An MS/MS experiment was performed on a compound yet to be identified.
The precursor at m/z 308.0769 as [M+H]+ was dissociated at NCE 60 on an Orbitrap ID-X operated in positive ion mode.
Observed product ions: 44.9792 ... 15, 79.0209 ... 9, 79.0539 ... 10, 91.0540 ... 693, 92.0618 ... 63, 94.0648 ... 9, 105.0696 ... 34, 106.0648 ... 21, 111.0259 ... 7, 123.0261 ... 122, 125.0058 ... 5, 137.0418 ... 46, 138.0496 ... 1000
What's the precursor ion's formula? C15H18NO2S2+. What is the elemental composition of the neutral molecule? C15H17NO2S2. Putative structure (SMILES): Cc1ccc(S(C)=NS(=O)(=O)c2ccc(C)cc2)cc1.
